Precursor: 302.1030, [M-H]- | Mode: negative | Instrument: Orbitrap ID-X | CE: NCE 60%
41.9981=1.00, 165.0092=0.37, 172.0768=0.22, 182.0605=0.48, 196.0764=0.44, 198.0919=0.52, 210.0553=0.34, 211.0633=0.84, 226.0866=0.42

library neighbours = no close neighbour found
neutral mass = 303.1107
formula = C16H17NO5
precursor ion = C16H16NO5-
smiles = COc1ccc(C)cc1C(=O)NCc1cc(C(=O)O)c(C)o1
